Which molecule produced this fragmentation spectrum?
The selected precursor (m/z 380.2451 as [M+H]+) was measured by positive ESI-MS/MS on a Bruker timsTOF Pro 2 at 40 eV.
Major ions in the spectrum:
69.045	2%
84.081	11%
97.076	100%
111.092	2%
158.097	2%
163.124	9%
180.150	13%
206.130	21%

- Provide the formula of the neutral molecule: C22H29N5O
- Report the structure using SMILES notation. CCn1ccnc1C1CCCCN1C(=O)NCCc1c[nH]c2cc(C)ccc12
